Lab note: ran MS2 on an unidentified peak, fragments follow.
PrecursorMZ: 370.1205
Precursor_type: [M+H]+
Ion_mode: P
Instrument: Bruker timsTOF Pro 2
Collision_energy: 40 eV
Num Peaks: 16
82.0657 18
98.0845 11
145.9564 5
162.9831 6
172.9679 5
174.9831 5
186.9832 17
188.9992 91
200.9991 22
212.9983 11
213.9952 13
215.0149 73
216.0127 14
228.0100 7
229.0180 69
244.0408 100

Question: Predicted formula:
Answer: C16H21Cl2N5O
Question: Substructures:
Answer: tertiary amine; aniline nitrogen; pyridine; piperazine; aryl chloride
Question: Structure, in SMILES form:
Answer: CC(C)(C)c1nc(CN2CCN(c3ncc(Cl)cc3Cl)CC2)no1
